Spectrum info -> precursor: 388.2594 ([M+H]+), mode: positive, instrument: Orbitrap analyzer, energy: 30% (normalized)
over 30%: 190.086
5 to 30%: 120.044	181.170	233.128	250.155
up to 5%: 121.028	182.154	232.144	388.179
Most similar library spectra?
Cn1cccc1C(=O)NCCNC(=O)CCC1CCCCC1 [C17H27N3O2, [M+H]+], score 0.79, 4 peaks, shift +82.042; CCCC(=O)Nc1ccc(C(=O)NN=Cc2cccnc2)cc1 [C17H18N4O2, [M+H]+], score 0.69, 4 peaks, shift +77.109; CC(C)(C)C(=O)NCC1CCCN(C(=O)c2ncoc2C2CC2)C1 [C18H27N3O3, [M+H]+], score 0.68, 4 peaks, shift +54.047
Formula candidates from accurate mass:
C22H33N3O3 (-0.2 ppm), C19H37ClF3NO (+1.4 ppm), C17H36F3N3OS (-2.6 ppm); 18 CHNOPSFCl formulas within 5 ppm
Which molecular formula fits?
C22H33N3O3
Peak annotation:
250.155 C13H20N3O2+; 233.128 C13H17N2O2+; 232.144 C13H18N3O+; 190.086 C11H12NO2+; 182.154 C11H20NO+; 181.170 C11H21N2+; 120.044 C7H6NO+
Structure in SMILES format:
C1CCCCC1CCC(=O)NCCNC(=O)c1ccc(NC(=O)C(C)C)cc1
